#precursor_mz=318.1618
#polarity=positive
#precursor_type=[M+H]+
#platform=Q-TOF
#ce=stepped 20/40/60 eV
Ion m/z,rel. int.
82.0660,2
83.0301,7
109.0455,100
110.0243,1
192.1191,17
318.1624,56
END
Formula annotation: C17H20FN3O2. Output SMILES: Cc1ocnc1C(=O)NC1CCN(Cc2ccc(F)cc2)CC1. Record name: N-{1-[(4-fluorophenyl)methyl]piperidin-4-yl}-5-methyl-1,3-oxazole-4-carboxamide.
